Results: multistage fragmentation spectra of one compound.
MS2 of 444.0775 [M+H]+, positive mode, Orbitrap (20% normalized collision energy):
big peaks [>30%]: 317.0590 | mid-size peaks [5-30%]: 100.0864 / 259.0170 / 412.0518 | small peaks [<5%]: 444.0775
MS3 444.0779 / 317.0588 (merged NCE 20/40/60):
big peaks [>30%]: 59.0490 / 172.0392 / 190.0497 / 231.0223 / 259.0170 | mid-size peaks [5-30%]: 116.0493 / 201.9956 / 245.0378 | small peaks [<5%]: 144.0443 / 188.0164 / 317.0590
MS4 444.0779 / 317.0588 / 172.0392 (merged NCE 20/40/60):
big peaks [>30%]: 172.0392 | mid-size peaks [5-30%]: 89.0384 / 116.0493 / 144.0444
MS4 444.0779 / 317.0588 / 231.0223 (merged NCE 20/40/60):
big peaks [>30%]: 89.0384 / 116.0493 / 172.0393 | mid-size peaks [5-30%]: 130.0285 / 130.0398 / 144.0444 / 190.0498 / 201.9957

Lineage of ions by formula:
C21H19ClN3O4S+, minus C6H6ClN gives C15H13N2O4S+, minus C4H6O2 gives C11H7N2O2S+
What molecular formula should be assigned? C21H18ClN3O4S
SMILES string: c1(Cl)ccccc1NC(=O)CSc1nc2c(oc3ccccc32)c(=O)n1CCOC
